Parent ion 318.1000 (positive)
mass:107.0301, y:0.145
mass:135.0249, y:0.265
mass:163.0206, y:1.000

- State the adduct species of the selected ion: [M+H]+
- Formulas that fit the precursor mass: C14H12FN5O3 (+1.0 ppm), C9H15F4N5OS (-2.0 ppm), C7H17F2N7OS2 (+7.3 ppm), C16H15NO6 (+8.8 ppm), C9H18F3N5S2 (-9.0 ppm); 52 CHNOPSFCl formulas within 10 ppm
- Which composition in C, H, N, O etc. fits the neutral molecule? C14H12FN5O3
- Fragment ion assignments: 163.0206 C9H4FO2+, 135.0249 C8H4FO+, 107.0301 C7H4F+
- Lost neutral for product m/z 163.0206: C5H9N5O
- Functional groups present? amide; benzene ring; morpholine; furan; aryl fluoride
- Write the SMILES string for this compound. O=C(c1ccc(F)c2occc12)N1CCOCC1c1nnn[nH]1
- MS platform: Bruker timsTOF Pro 2
- CE: 20/40/60 eV combined
- Collision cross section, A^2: 167.6
